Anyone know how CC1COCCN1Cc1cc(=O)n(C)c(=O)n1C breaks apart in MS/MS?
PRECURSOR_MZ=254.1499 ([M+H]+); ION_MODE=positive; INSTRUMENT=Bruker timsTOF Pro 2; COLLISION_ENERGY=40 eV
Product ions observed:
- 114.092; 100
- 125.072; 8
- 141.066; 21
CCS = 161.3
